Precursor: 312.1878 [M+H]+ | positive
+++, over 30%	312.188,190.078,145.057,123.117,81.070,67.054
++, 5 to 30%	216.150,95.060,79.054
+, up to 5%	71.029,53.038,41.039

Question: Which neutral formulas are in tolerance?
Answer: C16H23F2N3O (-1.3 ppm), C19H22FN3 (+2.4 ppm), C11H29N5OS2 (-2.7 ppm), C18H27ClFN (-3.5 ppm); 11 CHNOPSFCl formulas within 5 ppm
Question: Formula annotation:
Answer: C16H23F2N3O
Question: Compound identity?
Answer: Acetamide, N-(1-bicyclo[2.2.1]hept-2-ylethyl)-2-(3-difluoromethyl-5-methylpyrazol-1-yl)-
Question: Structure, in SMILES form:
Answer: Cc1cc(C(F)F)nn1CC(=O)NC(C)C1CC2CCC1C2
Question: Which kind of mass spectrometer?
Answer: Orbitrap ID-X, MSn scans merged into one pseudo-MS2
Question: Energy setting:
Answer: stepped or merged NCE 20/30/40/60
